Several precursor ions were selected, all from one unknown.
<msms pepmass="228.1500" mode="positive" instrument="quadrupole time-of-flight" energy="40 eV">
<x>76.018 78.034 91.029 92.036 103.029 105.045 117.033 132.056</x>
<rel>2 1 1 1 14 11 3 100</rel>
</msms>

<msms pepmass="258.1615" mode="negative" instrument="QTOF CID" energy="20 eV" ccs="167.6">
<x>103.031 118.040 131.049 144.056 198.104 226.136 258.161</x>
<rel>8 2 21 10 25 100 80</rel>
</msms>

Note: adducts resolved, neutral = 259.1689 from 228.1500 as [M+H-CH3OH]+; 259.1688 from 258.1615 as [M-H]-.
Formula: C15H21N3O
Fragments: from the [M+H-CH3OH]+ precursor, 132.056 C7H6N3+, 117.033 C6H3N3+, 105.045 C6H5N2+, 103.029 C6H3N2+
Smiles: COCCC1(CNc2ccc(C#N)nc2)CCCC1
